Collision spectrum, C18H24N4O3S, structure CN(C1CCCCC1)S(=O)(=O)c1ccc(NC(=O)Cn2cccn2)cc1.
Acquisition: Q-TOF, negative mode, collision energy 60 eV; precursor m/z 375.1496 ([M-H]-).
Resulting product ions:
> 30 %:
118.0295, 199.0746
5–30 %:
134.0246, 91.0420, 107.0240
≤ 5 %:
107.0364
Collision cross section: 207.6
